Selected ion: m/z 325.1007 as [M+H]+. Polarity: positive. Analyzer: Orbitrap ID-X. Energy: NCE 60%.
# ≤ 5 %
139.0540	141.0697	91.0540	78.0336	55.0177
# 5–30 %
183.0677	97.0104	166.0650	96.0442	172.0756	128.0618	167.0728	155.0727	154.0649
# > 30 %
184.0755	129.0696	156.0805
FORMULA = C18H16N2O2S
SMILES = s1ccc(CC(=O)NCc2cccnc2Oc2ccccc2)c1
NAME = N-[(2-PHENOXYPYRIDIN-3-YL)METHYL]-2-(THIOPHEN-3-YL)ACETAMIDE
